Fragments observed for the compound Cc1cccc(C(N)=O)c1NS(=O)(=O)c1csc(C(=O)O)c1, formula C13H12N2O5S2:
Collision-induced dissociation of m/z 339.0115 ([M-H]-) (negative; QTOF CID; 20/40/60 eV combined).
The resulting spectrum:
82.997 -- 22
83.001 -- 3
92.049 -- 2
146.958 -- 23
252.017 -- 5
277.999 -- 2
295.022 -- 100
CCS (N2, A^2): 164.7
